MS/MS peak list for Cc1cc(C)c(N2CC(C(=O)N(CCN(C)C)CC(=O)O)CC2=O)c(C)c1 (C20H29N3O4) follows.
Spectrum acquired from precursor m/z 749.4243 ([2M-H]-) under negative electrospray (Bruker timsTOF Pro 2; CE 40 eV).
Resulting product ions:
m/z 374.2080 / 1.000 [C20H28N3O4-] | 330.2183 / 0.174 [C19H28N3O2-] | 228.1033 / 0.049 [C14H14NO2-] | 200.1081 / 0.048 [C13H14NO-] | 145.0979 / 0.025 [C6H13N2O2-] | 183.1137 / 0.024 [C9H15N2O2-].
CCS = 271.2
